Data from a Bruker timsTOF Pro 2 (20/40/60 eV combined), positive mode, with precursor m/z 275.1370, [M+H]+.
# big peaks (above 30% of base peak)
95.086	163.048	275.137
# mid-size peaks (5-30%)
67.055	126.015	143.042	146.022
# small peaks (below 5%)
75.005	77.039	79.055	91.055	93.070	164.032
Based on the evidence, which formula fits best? C13H17F3N2O. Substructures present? alcohol; aniline nitrogen; pyridine; trifluoromethyl. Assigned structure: OCC1CCC(Nc2ccc(C(F)(F)F)cn2)CC1.
